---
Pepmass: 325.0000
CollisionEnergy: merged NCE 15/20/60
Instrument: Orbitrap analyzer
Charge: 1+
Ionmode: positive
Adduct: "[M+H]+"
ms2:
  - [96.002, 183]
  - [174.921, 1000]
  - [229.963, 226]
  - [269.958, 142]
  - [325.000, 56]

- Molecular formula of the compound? C13H13BrN2OS
- Which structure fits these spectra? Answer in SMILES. Brc1ccc(CN2CC(Oc3ccncc3)C2)s1
